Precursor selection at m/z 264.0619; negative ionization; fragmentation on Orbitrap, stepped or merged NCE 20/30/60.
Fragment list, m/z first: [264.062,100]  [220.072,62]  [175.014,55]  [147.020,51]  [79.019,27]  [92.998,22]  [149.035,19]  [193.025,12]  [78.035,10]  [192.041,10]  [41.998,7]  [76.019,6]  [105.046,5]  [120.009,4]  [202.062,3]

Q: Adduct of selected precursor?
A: [M-H]-
Q: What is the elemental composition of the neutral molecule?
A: C11H11N3O5
Q: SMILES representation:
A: Cc1oc2nc[nH]c(=O)c2c1C(=O)NC(C)C(=O)O
